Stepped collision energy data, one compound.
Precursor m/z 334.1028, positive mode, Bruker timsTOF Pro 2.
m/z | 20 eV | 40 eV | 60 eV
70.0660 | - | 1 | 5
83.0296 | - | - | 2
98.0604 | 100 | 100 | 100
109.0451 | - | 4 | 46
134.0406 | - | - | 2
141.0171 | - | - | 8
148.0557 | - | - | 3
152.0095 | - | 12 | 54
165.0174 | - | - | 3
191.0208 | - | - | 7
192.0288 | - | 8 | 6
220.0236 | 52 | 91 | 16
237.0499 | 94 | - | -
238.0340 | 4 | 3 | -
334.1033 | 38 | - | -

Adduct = [M+H]+
Fragments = 237.0499 C11H10FN2OS+, 220.0236 C11H7FNOS+, 109.0451 C7H6F+, 98.0604 C5H8NO+
Formula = C16H16FN3O2S
Name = 2-[(2-fluorophenyl)methyl]-N-(1-methyl-5-oxopyrrolidin-3-yl)-1,3-thiazole-4-carboxamide
Smiles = CN1CC(NC(=O)c2csc(Cc3ccccc3F)n2)CC1=O
